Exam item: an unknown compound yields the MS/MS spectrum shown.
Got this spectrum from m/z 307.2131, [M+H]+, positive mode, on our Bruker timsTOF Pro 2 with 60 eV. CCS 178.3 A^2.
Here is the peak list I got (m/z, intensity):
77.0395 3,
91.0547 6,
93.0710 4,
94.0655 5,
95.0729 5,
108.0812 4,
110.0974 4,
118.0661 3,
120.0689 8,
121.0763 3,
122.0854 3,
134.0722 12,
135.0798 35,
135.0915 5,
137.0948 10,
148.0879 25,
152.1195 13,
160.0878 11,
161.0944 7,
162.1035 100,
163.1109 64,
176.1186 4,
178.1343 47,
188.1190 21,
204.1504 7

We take [M+H]+, so the intact neutral weighs 307.2131 - 1.0073 = 306.2058 Da.
formula_candidates=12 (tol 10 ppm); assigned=C16H26N4O2; error=+0.8 ppm; rdbe=6
Observed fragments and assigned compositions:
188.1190 C11H14N3+, loss of C5H13NO2
178.1343 C10H16N3+, loss of C6H11NO2
162.1035 C9H12N3+, loss of C7H15NO2
152.1195 C8H14N3+, loss of C8H13NO2
148.0879 C8H10N3+, loss of C8H17NO2
Annotated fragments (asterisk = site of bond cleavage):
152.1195 *N(*)c1nc(C)cc(C(C)C)n1
148.0879 *N(*)c1nc(C)cc(C(C)C)n1
Formula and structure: C16H26N4O2; Cc1cc(C(C)C)nc(N2CCN(C(=O)C(C)(C)O)CC2)n1
